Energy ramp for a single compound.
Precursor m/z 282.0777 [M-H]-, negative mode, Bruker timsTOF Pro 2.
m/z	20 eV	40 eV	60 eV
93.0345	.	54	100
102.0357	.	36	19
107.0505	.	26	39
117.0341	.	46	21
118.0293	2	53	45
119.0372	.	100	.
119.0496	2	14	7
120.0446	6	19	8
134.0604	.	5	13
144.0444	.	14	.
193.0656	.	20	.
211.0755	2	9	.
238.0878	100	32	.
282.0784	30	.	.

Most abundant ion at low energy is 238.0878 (C15H12NO2-); at high energy it is 93.0345 (C6H5O-).
Dominant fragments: 238.0878 C15H12NO2-, 193.0656 C14H9O-, 144.0444 C9H6NO-, 134.0604 C8H8NO-, 120.0446 C7H6NO-, 119.0496 C8H7O-, 118.0293 C7H4NO-, 117.0341 C8H5O-
Write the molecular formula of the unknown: C16H13NO4
Give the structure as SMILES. c12ccccc1OCC2NC(=O)c1cccc(C(=O)O)c1
Best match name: 3-[(2,3-dihydro-1-benzofuran-3-yl)carbamoyl]benzoic acid
